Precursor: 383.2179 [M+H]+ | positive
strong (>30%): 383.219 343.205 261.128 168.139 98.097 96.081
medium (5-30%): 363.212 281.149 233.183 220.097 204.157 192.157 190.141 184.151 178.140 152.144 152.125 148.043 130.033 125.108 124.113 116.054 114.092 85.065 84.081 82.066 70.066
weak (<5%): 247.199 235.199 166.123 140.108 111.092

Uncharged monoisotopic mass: 382.2102. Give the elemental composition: C17H32F2N2O3S. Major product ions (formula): 343.205 C17H31N2O3S+; 233.183 C12H23F2N2+; 204.157 C11H20F2N+; 192.157 C10H20F2N+; 124.113 C8H14N+; 98.097 C6H12N+; 96.081 C6H10N+; 85.065 C5H9O+. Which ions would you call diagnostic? 84.081 = tetrahydropyridinium (piperidine type). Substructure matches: secondary amine; sulfonamide; piperidine. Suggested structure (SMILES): CCC(F)(F)C(C)(C)CNC1CCN(S(=O)(=O)C2CCOCC2)CC1. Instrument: Bruker timsTOF Pro 2. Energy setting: 40 eV. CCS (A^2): 187.8.
